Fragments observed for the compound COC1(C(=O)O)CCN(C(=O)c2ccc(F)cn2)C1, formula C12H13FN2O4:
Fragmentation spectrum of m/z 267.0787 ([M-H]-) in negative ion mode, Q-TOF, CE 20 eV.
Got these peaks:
-----
223.089 / 100 "C11H12FN2O2-"
267.078 / 61 "C12H12FN2O4-"
139.031 / 24 "C6H4FN2O-"
96.025 / 17 "C5H3FN-"
191.064 / 5 "C10H8FN2O-"
-----
CCS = 160.8
